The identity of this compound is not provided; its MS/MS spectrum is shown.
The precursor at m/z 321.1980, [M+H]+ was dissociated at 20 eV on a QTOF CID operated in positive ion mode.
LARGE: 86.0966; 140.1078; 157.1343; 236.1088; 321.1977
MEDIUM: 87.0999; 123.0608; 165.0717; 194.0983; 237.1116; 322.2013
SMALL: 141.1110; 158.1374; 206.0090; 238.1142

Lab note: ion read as [M+H]+, so M = 321.1980 - 1.0073 = 320.1907 Da.
Formula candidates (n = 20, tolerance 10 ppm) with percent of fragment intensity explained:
C18H25FN2O2 +2.2 ppm, 86%
C21H24N2O +5.8 ppm, 81%
C11H22F2N8O +7.1 ppm, 80%
C13H28N4O3S +7.8 ppm, 81%
m/z 123.0608 is explained by C18H25FN2O2 as C8H8F+; no subformula of C21H24N2O matches it.
Top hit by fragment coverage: C18H25FN2O2 [+2.2 ppm, RDBE 7]
Formulas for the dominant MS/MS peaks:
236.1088 C13H15FNO2+, loss of piperidine (C5H11N)
194.0983 C11H13FNO+, loss of C7H13NO
165.0717 C10H10FO+, loss of C8H16N2O
157.1343 C8H17N2O+, loss of C10H9FO
140.1078 C8H14NO+, loss of C10H12FNO
123.0608 C8H8F+, loss of C10H18N2O2
86.0966 C5H12N+, loss of C13H14FNO2
The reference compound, CC(CC(=O)NCCC(=O)N1CCCCC1)c1ccccc1F, has the formula C18H25FN2O2.
